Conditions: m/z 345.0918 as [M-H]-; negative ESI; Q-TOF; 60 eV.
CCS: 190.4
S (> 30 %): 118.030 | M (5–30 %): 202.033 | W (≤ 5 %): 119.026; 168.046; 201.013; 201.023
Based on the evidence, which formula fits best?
C17H18N2O4S
Which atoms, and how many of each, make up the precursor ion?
C17H17N2O4S-
Total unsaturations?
10
In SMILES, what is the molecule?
COc1ccc(-c2ncc(C(=O)N3CCCCC3C(=O)O)s2)cc1
